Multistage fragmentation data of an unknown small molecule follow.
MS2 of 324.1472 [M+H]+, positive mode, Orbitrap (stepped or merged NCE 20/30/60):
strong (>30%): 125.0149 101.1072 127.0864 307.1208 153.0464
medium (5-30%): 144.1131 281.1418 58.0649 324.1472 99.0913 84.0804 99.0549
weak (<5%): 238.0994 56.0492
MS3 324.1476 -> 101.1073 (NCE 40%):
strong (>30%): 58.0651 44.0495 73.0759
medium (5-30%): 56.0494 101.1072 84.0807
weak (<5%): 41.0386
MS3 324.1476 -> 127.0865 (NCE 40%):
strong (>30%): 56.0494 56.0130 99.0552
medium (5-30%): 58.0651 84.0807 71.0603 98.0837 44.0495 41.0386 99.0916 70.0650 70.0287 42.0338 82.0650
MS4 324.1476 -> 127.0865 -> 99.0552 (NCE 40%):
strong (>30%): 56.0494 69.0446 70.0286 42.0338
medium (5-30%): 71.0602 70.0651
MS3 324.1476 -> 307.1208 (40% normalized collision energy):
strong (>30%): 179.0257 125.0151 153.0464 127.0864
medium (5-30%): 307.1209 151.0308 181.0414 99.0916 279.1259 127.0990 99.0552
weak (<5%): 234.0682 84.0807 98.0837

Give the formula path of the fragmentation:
C16H23ClN3O2+ -(C11H10ClNO2)-> C5H13N2+
C16H23ClN3O2+ -(C10H12ClNO)-> C6H11N2O+ -(C2H4)-> C4H7N2O+
C16H23ClN3O2+ -(H3N)-> C16H20ClN2O2+
MolecularFormula: C16H22ClN3O2. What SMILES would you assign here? C1CCN(C(=O)C(C)Cc2cccc(Cl)c2)CCN1C(N)=O.
